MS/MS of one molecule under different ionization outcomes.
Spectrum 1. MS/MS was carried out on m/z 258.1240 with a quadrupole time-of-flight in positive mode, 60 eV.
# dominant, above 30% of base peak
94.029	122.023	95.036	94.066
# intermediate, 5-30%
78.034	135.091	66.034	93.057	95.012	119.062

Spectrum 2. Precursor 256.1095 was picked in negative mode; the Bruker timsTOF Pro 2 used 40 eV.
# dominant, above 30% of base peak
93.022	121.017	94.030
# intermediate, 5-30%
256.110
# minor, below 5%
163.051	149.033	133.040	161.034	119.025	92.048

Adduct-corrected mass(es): 257.1167 from 258.1240 as [M+H]+, 257.1168 from 256.1095 as [M-H]-.
formula	C14H15N3O2
fragments	from the [M-H]- precursor, 163.051 C8H7N2O2-; 121.017 C6H3NO2-; 94.030 C5H4NO-; 93.022 C5H3NO-
smiles	CC1c2cccn2CCN1C(=O)c1ccc(O)nc1
